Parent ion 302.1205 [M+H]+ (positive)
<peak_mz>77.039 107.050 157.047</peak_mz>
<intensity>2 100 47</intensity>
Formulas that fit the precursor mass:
C14H17F2NO4 (+2.2 ppm), C7H14F3N7O3 (+7.3 ppm), C11H17FN5O2P (+9.4 ppm); 39 CHNOPSFCl formulas within 10 ppm
Elemental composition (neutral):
C14H17F2NO4
Identify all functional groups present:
ester; alcohol; methoxy; tertiary amine; benzene ring; pyrrolidine
Predicted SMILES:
COC(=O)C1CC(O)CN1Cc1ccc(OC(F)F)cc1
Instrument:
Bruker timsTOF Pro 2
Which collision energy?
40 eV
CCS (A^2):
165.0
